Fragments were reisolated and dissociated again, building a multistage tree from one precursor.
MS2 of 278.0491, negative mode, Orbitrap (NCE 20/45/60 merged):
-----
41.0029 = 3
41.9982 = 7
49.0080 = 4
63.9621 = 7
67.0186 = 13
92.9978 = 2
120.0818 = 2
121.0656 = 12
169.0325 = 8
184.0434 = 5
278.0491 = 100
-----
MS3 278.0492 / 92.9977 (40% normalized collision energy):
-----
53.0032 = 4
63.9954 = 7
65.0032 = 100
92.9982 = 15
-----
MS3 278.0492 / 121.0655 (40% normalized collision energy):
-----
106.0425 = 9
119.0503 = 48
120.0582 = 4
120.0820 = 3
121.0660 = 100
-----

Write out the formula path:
C13H12NO4S-, minus C8H11NO2S gives C5HO2-
adduct: [M-H]-
formula: C13H13NO4S
smiles: Cc1ccc(S(=O)(=O)NC(=O)c2ccco2)cc1C
